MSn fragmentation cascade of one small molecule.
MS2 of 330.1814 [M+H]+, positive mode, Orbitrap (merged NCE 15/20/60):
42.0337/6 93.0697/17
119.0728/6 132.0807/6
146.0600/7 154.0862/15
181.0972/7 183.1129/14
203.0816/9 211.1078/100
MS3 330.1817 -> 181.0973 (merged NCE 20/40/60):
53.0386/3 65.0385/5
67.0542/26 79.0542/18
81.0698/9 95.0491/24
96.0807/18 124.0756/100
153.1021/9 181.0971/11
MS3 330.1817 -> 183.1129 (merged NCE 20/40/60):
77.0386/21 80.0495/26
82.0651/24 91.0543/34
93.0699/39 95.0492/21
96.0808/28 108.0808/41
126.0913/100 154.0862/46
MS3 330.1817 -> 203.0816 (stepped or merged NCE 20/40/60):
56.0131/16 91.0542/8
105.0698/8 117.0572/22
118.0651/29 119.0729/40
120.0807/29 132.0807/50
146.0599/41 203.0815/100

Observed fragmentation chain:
C18H24N3O3+ -(C9H11NO)-> C9H13N2O2+
C18H24N3O3+ -(C9H9NO)-> C9H15N2O2+
C18H24N3O3+ -(C7H13NO)-> C11H11N2O2+
FORMULA: C18H23N3O3
SMILES: c12ccccc1CCN2C(=O)CNC(=O)N1CCC2(CCO2)CC1
